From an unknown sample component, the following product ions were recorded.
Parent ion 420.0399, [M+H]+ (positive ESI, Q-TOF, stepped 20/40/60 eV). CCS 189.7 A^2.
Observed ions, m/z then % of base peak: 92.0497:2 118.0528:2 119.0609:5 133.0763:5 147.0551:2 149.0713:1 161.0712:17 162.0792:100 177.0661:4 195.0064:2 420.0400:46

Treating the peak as [M+H]+ leaves a neutral of 420.0399 - 1.0073 = 419.0326 Da.
Accurate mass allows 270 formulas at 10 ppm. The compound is C16H13ClF3N3O3S (+1.9 ppm, 10 rings plus double bonds).
Working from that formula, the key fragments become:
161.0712 C9H9N2O+, loss of C7H5ClF3NO2S
133.0763 C8H9N2+, loss of C8H5ClF3NO3S
119.0609 C7H7N2+, loss of C9H7ClF3NO3S
Here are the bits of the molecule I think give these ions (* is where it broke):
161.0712 *c1ccc2c(c1)n(C)c(=O)n2C
Structure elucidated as Cn1c(=O)n(C)c2cc(S(=O)(=O)Nc3cc(C(F)(F)F)ccc3Cl)ccc21; its formula is C16H13ClF3N3O3S.
